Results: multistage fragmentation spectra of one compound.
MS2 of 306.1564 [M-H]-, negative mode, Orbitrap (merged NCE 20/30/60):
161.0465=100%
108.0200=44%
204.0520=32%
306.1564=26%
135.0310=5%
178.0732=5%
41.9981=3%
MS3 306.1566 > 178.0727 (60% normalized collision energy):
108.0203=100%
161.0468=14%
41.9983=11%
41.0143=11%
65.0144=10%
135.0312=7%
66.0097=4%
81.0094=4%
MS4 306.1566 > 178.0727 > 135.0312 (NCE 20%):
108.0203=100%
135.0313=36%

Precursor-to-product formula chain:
C14H20N5O3- -(C7H12O2)-> C7H8N5O- -(C2H5N)-> C5H3N4O-
Formula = C14H21N5O3
Smiles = CC(CC(C)C)OC(=O)NC(C)c1nnc2c(=O)[nH]ccn12
